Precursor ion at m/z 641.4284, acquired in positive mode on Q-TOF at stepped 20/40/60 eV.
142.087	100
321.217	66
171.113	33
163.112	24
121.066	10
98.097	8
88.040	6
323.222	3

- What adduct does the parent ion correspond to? [2M+H]+
- Candidate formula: C18H28N2O3
- Does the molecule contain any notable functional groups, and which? alcohol, urea, benzene ring, piperidine
- Write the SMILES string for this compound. CCCOc1ccc(CNC(=O)N2CCCC(CO)C2)c(C)c1
